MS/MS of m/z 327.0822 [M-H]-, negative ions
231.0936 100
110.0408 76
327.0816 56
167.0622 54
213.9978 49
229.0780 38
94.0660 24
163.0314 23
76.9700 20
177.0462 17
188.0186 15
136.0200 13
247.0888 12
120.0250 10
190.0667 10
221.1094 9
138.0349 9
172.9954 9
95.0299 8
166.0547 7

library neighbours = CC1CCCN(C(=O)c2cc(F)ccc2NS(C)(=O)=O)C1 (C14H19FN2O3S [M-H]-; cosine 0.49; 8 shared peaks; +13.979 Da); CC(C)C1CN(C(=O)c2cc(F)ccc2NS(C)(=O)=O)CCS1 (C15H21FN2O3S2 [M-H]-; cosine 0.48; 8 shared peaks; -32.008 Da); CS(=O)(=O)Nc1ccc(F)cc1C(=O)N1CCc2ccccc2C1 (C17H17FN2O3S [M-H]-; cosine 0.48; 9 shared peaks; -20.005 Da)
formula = C14H17FN2O4S
precursor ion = C14H16FN2O4S-
fragments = 231.0936 C13H12FN2O-; 167.0622 C8H8FN2O-; 110.0408 C6H5FN-
smiles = CS(=O)(=O)Nc1ccc(F)cc1C(=O)N1CC(O)C2(CC2)C1
instrument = Bruker timsTOF Pro 2
collision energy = 40 eV
ccs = 169.4
